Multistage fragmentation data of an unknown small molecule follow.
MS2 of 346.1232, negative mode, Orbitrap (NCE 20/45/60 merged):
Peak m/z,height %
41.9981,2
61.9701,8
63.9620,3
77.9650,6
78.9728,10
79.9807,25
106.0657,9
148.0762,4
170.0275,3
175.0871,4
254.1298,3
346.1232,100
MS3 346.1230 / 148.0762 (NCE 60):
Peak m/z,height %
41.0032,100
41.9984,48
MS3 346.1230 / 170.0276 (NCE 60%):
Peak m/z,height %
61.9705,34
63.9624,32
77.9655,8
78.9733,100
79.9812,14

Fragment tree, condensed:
C17H20N3O3S-, minus C8H10N2O2S gives C9H10NO-
C17H20N3O3S-, minus C10H12N2O gives C7H8NO2S-
1. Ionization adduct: [M-H]-
2. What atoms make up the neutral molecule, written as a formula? C17H21N3O3S
3. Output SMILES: Cc1c(C(=O)N2CCCC2c2cccn2C)cccc1S(N)(=O)=O
